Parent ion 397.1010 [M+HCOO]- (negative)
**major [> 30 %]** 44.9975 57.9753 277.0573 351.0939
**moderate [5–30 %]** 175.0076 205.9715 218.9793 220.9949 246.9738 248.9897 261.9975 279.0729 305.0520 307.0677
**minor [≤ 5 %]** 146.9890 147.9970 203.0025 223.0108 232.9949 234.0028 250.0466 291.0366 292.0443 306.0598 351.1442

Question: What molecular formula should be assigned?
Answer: C15H20N4O2S2
Question: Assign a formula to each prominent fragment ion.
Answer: 351.0939 C15H19N4O2S2-; 307.0677 C13H15N4OS2-; 250.0466 C11H12N3S2-; 44.9975 CHO2-
Question: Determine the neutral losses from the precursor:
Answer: CH2O2 (formic acid from the adduct) to 351.0939
Question: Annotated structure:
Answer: CCCCN1CNc2c(C(=O)OCC)sc3nc(SC)nc1c23
Question: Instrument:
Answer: Orbitrap ID-X, MSn scans merged into one pseudo-MS2
Question: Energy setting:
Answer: NCE 15/20/40/60 merged
